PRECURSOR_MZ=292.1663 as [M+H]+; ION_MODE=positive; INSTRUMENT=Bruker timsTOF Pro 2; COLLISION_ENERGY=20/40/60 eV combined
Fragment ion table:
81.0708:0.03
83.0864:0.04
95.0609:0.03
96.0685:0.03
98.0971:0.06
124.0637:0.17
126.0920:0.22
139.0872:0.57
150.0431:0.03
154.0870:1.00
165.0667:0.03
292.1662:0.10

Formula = C15H21N3O3
Groups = amide; lactam; methoxy; pyridine
Smiles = COc1ccc(NC(=O)CC2CCCCNC2=O)c(C)n1
